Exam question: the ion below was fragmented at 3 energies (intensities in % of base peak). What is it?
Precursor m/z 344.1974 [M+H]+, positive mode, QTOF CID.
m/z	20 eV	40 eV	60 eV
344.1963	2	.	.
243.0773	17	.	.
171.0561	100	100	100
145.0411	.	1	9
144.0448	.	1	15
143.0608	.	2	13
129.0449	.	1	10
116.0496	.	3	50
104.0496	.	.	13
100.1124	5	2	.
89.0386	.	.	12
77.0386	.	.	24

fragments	243.0773 C13H11N2O3+, 171.0561 C10H7N2O+, 143.0608 C9H7N2+, 77.0386 C6H5+
formula	C19H25N3O3
smiles	CC(OC(=O)c1cnn(-c2ccccc2)c1)C(=O)N(C(C)C)C(C)C
